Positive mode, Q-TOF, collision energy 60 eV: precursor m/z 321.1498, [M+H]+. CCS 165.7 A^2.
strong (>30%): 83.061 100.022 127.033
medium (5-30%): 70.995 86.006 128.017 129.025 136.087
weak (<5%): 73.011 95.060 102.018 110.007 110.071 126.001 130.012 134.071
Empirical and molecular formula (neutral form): C14H20N6OS. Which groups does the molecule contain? amide, secondary amine, thiazole. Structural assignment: n1c(C)nc2n1CC(NCc1csc(N(C)C(C)=O)n1)CC2.
